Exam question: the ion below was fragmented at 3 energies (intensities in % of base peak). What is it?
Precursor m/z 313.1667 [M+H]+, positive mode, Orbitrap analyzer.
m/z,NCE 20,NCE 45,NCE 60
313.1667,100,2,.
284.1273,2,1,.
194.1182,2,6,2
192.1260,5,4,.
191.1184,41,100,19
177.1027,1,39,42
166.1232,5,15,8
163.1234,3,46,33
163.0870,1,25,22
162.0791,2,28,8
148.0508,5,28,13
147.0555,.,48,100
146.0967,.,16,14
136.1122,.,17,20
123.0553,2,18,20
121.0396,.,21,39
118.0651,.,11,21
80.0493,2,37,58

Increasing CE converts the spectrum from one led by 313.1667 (C17H21N4O2+) to one led by 147.0555 (C8H7N2O+).
Exercise: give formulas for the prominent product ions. 191.1184 C11H15N2O+; 177.1027 C10H13N2O+; 166.1232 C10H16NO+; 163.1234 C10H15N2+; 163.0870 C9H11N2O+; 162.0791 C9H10N2O+; 148.0508 C7H6N3O+; 147.0555 C8H7N2O+. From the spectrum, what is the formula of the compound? C17H20N4O2. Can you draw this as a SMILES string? CCN(CC)c1ccc(C=NNC(=O)c2ccncc2)c(O)c1.
